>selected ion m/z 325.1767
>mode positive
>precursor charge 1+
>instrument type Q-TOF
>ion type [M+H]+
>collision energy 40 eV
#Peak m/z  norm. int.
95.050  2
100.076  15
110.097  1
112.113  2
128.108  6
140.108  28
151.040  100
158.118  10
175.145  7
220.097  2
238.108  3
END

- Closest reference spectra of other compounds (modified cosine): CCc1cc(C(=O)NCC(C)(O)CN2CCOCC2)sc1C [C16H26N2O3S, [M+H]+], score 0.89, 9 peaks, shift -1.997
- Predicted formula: C16H24N2O5
- Which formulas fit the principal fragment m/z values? 151.040 C8H7O3+; 140.108 C8H14NO+; 100.076 C5H10NO+
- Structure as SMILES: Oc1cc(OC)ccc1C(=O)NCC(C)(O)CN1CCOCC1
